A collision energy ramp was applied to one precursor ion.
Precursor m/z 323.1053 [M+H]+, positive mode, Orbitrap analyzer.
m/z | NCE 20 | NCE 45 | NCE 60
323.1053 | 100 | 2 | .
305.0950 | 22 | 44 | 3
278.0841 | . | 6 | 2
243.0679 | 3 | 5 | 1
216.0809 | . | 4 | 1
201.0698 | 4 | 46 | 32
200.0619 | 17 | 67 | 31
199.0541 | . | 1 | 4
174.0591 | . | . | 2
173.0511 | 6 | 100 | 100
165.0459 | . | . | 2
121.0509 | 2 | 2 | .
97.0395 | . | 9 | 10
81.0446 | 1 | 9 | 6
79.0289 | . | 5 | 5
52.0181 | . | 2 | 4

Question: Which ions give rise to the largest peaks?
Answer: 305.0950 C16H10FN6+, 200.0619 C11H7FN3+
Question: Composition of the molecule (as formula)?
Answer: C16H11FN6O
Question: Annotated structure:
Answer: O=C(NNc1nc2cc(F)ccc2n2cccc12)c1cnccn1
